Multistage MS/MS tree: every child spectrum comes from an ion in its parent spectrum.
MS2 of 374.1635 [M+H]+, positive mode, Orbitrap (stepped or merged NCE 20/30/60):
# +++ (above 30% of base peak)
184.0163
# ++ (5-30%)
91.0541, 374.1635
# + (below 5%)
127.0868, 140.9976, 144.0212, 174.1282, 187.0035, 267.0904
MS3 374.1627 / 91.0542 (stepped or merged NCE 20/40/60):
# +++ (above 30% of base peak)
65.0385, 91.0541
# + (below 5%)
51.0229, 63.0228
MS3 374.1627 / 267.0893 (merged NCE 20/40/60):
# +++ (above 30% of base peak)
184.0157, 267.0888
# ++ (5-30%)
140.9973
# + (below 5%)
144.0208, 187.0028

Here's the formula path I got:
C20H25ClN3O2+, minus C13H18ClN3O2 gives C7H7+
C20H25ClN3O2+, minus C7H9N gives C13H16ClN2O2+
Molecular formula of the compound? C20H24ClN3O2
Can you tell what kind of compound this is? Piperidines / Benzylpiperidines
Any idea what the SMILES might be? COc1cc(N)c(Cl)cc1C(=O)NC1CCN(Cc2ccccc2)CC1
Proper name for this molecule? Clebopride
